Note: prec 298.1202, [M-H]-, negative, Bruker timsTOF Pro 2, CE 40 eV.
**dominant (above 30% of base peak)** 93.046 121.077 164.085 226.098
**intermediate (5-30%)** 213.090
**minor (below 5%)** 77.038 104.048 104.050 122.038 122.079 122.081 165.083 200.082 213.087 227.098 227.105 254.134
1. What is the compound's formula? C16H17N3O3
2. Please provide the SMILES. O=C(O)c1cccc(CNC(=O)c2cnc3n2CCCC3)c1
